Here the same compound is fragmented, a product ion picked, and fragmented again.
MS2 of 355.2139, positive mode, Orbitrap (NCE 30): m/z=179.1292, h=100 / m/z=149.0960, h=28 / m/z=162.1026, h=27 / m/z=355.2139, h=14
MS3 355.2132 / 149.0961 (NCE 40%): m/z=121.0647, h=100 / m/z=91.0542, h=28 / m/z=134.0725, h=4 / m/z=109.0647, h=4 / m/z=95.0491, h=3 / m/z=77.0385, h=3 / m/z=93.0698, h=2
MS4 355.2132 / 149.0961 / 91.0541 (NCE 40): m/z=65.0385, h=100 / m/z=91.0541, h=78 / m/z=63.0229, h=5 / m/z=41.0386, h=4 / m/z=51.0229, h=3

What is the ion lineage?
C20H27N4O2+, minus C10H14N4O gives C10H13O+, minus C3H6O gives C7H7+
{"adduct": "[M+H]+", "formula": "C20H26N4O2", "smiles": "CCC(C(=O)NC1CCCN(c2cccnn2)C1)c1ccc(OC)cc1"}
